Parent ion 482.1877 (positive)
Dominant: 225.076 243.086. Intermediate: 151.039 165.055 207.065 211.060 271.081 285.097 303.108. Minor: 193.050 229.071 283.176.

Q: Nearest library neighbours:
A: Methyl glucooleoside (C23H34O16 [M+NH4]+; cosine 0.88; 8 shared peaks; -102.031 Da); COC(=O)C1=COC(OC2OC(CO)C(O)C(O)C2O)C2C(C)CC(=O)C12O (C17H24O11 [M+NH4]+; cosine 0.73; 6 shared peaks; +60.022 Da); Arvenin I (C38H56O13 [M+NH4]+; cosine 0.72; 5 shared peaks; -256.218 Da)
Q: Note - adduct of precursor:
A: [M+NH4]+
Q: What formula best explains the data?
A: C19H28O13
Q: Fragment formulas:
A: 303.108 C13H19O8+; 243.086 C11H15O6+; 225.076 C11H13O5+; 211.060 C10H11O5+; 165.055 C9H9O3+
Q: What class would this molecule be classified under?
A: Lipids and lipid-like molecules > Prenol lipids > Terpene glycosides
Q: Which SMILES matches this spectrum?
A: COC(=O)C1=COC(OC2OC(CO)C(O)C(O)C2O)C(C(C)OC(C)=O)C1CC(=O)O
Q: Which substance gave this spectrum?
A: Diderroside
Q: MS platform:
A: Orbitrap ID-X
Q: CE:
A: NCE 15
